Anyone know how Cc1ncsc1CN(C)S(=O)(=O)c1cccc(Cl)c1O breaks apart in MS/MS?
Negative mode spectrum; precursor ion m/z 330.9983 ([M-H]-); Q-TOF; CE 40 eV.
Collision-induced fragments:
mz,intensity
91.0198,4
125.9878,17
126.9956,100
141.9833,18
190.9579,35
